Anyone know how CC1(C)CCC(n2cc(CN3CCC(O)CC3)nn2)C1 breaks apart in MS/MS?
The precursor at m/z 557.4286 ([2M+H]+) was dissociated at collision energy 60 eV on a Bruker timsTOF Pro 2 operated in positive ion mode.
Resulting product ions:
moz=68.0508; int=92; ion=C4H6N+
moz=94.0664; int=79; ion=C6H8N+
moz=112.0754; int=65; ion=C6H10NO+
moz=114.0935; int=241; ion=C6H12NO+
moz=122.0968; int=66
moz=135.0930; int=101; ion=C8H11N2+
moz=141.1036; int=83
moz=150.1280; int=1000
moz=152.1424; int=76
moz=251.2116; int=581
moz=261.2088; int=82; ion=C15H25N4+
moz=279.2166; int=464
CCS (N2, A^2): 246.1
